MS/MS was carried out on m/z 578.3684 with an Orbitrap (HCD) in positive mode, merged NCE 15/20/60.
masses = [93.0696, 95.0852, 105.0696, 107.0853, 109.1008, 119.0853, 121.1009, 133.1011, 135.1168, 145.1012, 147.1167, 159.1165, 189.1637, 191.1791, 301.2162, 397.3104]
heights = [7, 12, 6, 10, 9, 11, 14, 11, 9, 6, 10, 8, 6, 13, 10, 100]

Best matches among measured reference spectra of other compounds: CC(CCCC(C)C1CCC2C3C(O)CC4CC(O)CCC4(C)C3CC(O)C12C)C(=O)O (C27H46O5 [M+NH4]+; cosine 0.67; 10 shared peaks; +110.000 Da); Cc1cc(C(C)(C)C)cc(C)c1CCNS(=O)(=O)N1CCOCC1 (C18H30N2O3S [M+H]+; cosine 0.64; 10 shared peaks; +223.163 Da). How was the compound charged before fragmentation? [M+NH4]+. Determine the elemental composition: C32H48O8. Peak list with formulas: 397.3104 C27H41O2+; 191.1791 C14H23+; 121.1009 C9H13+. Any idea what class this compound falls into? Triterpenoids. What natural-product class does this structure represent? Terpenoids > Triterpenoids. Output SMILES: CC(=O)OC1CC2C3(C)CCC(OC(=O)CC(=O)O)C(C)(C)C3CCC2(C)C2(C)CCC(C3(C)CCC(=O)O3)C12.
